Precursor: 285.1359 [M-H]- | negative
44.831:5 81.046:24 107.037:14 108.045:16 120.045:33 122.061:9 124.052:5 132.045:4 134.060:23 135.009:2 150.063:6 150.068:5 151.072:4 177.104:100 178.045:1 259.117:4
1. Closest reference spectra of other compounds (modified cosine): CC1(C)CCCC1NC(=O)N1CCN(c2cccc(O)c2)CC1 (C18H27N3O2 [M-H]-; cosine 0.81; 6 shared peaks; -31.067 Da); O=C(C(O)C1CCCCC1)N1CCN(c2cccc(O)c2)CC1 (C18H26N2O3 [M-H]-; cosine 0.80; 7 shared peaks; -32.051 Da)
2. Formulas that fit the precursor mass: C15H18N4O2 (+0.7 ppm), C12H22ClF3N2 (+2.8 ppm), C14H23ClN2O2 (-5.7 ppm), C8H15FN10O (+6.1 ppm), C9H20F2N4O4 (-7.3 ppm); 24 CHNOPSFCl formulas within 10 ppm
3. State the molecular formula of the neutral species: C15H18N4O2
4. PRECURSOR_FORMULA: C15H17N4O2-
5. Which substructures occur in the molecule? amide; phenol; aniline nitrogen; benzene ring; piperazine; imidazole
6. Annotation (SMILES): Cc1nc(C(=O)N2CCN(c3cccc(O)c3)CC2)c[nH]1
7. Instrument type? Bruker timsTOF Pro 2
8. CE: 40 eV
9. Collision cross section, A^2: 185.4
